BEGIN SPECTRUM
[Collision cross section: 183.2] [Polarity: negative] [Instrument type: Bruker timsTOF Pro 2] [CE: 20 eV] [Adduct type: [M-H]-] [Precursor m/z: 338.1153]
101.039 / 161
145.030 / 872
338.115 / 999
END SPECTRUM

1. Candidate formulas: C18H17N3O4 (+2.0 ppm), C15H21ClF3NO2 (+3.8 ppm), C10H22ClN7O2S (-5.4 ppm), C23H17NO2 (-9.9 ppm); 61 CHNOPSFCl formulas within 10 ppm
2. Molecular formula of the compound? C18H17N3O4
3. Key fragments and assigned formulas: 145.030 C9H5O2-, 101.039 C8H5-
4. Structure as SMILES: C1COC(c2ccnn2C)C1NC(=O)c1cc2ccccc2c(=O)o1
